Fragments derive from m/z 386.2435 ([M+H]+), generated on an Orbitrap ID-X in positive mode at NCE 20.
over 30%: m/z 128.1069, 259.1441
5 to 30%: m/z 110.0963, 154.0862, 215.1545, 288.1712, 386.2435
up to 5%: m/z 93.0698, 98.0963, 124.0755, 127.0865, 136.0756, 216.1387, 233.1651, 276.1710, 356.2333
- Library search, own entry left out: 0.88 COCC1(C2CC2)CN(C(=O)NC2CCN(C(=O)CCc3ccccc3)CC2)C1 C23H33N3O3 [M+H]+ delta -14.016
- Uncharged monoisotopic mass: 385.2365
- Possible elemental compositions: C22H31N3O3 (-0.8 ppm), C16H32N7O2P (+1.9 ppm), C15H36FN5OS2 (+4.4 ppm), C16H36ClN3O5 (+4.9 ppm); 20 CHNOPSFCl formulas within 5 ppm
- Best-fit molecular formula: C22H31N3O3
- Calculated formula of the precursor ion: C22H32N3O3+
- Product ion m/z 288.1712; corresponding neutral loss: C6H10O
- Functional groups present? amide, urea, benzene ring, piperidine
- SMILES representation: O=C(CCc1ccccc1)N1CCC(NC(=O)N2CCC3(CCO3)CC2)CC1
